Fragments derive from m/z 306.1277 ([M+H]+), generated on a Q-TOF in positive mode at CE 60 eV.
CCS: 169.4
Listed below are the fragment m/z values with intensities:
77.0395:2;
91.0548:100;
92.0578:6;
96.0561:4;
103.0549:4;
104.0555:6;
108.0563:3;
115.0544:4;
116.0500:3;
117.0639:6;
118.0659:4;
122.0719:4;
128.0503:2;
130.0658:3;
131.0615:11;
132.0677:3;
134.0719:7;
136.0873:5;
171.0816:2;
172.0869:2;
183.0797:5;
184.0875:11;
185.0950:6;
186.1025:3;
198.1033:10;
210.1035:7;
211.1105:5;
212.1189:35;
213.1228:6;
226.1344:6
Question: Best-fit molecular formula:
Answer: C15H19N3O2S
Question: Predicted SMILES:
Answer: CCC(c1ccccc1)c1nnc2n1CCS(=O)(=O)CC2
